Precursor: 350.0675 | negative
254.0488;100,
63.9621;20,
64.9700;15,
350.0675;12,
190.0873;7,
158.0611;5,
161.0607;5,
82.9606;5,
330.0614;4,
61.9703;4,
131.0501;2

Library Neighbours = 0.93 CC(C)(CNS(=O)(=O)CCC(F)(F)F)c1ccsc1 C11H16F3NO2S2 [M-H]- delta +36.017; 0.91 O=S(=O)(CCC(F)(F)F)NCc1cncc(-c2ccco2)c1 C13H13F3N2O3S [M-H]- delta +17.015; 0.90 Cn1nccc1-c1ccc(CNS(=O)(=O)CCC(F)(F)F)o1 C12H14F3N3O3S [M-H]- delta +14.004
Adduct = [M-H]-
Formula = C14H16F3NO4S
Smiles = COC(CNS(=O)(=O)CCC(F)(F)F)c1cc2ccccc2o1
Instrument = Orbitrap ID-X
Collision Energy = NCE 15/20/60 merged
